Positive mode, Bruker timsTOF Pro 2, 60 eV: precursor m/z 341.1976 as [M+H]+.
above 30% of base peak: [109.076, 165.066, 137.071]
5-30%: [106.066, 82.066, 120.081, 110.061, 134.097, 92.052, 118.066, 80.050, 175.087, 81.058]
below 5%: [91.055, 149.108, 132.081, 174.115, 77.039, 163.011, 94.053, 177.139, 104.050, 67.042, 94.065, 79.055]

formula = C19H24N4O2
smiles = Cc1ccn(C)c(=O)c1NC(=O)N1CCCN(c2ccccc2)CC1
name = N-(1,4-dimethyl-2-oxo-1,2-dihydropyridin-3-yl)-4-phenyl-1,4-diazepane-1-carboxamide
